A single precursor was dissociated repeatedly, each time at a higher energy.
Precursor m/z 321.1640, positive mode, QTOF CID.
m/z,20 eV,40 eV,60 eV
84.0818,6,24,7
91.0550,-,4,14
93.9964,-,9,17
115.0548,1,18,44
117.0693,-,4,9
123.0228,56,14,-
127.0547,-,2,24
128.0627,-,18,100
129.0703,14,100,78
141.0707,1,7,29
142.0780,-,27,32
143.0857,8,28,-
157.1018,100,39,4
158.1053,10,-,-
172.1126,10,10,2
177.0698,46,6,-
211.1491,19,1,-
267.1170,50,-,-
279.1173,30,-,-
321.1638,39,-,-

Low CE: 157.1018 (C12H13+) most intense. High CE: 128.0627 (C10H8+) most intense.
Fragmented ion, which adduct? [M+H]+. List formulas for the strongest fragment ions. 279.1173 C14H19N2O2S+; 267.1170 C13H19N2O2S+; 172.1126 C12H14N+; 157.1018 C12H13+; 143.0857 C11H11+; 142.0780 C11H10+; 141.0707 C11H9+; 129.0703 C10H9+. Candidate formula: C17H24N2O2S. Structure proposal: CN(C1CCC1)S(=O)(=O)N1CCC2(CCc3ccccc32)C1. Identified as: N-cyclobutyl-N-methyl-2,3-dihydrospiro[indene-1,3'-pyrrolidine]-1'-sulfonamide.
